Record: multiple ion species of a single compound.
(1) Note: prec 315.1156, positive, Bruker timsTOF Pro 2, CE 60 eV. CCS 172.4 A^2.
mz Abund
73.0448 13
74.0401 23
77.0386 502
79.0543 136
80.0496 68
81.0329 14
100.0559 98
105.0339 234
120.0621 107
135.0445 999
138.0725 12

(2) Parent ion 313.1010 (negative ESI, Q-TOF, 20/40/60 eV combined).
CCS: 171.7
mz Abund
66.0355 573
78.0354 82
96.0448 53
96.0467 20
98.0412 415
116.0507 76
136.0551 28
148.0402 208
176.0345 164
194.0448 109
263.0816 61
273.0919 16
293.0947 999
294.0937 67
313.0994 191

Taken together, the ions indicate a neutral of 314.1083 from 315.1156 as [M+H]+; 314.1083 from 313.1010 as [M-H]-.
Question: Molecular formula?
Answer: C14H16F2N2O4
Question: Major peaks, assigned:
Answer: from the [M-H]- precursor, 293.0947 C14H14FN2O4-, 176.0345 C9H6NO3-, 148.0402 C8H6NO2-, 98.0412 C5H5FN-, 66.0355 C4H4N-
Question: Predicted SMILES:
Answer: O=C(NCc1ccc2c(c1)OCO2)N1CC(F)(F)CC1CO
Question: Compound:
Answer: N-[(1,3-dioxaindan-5-yl)methyl]-4,4-difluoro-2-(hydroxymethyl)pyrrolidine-1-carboxamide
